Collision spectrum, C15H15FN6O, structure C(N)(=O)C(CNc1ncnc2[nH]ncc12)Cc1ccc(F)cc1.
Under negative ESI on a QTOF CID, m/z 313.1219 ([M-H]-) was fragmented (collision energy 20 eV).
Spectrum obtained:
mass | relative abundance
313.122 | 100
134.047 | 93
166.067 | 40
146.047 | 22
295.112 | 6
268.102 | 3
296.099 | 3
149.041 | 2
